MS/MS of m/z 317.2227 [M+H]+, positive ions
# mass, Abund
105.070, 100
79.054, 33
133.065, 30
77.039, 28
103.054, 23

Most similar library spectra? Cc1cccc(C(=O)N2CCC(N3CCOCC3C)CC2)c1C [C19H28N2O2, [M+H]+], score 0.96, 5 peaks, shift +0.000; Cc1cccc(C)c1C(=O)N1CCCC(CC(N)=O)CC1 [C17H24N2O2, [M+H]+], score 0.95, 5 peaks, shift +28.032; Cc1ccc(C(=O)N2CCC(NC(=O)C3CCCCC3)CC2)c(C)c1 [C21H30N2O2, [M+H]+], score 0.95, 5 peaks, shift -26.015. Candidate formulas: C19H28N2O2 (+1.1 ppm), C9H26F2N8O2 (+2.4 ppm), C18H33ClO2 (-4.7 ppm), C17H27F3N2 (+8.8 ppm), C16H32N2O2S (-9.6 ppm); 12 CHNOPSFCl formulas within 10 ppm. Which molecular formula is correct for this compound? C19H28N2O2. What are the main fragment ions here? 133.065 C9H9O+, 105.070 C8H9+, 79.054 C6H7+. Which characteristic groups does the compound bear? amide, benzene ring, piperidine. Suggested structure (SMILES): Cc1ccc(C(=O)N2CCCC(CNC(=O)C(C)C)C2)c(C)c1. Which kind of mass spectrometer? Bruker timsTOF Pro 2. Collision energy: 60 eV. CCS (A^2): 179.6.
